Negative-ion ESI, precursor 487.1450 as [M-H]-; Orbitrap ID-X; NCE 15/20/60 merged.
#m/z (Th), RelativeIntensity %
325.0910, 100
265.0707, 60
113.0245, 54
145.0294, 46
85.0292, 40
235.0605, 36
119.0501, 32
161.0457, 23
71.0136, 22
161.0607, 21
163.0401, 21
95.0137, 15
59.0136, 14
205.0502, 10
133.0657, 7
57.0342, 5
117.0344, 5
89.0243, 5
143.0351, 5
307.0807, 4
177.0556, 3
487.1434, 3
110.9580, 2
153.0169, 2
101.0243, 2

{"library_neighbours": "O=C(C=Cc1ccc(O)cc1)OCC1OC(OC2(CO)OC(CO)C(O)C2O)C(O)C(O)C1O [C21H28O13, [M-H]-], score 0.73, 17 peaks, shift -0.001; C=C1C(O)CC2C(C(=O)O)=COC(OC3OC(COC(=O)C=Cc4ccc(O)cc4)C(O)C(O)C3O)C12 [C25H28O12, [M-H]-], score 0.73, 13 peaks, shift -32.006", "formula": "C21H28O13", "precursor_ion": "C21H27O13-", "fragments": "325.0910 C15H17O8-, 265.0707 C13H13O6-, 113.0245 C5H5O3-", "diagnostic_ions": "163.0401 = coumarate; 113.0245 = hexuronic-acid or hexose ring fragment", "class": "Phenylpropanoids and polyketides > Cinnamic acids and derivatives > Hydroxycinnamic acids and derivatives", "smiles": "O=C(C=Cc1ccc(O)cc1)OCC1OC(O)C(OC2OC(CO)C(O)C(O)C2O)C(O)C1O"}
